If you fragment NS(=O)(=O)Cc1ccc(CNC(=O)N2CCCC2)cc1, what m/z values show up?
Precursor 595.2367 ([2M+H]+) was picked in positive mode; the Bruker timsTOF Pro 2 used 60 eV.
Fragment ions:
72.0817:405[C4H10N+] 98.0607:547[C5H8NO+] 104.0615:40[C8H8+] 104.0647:51 184.0439:66[C8H10NO2S+] 190.1238:34 217.1342:999[C13H17N2O+]
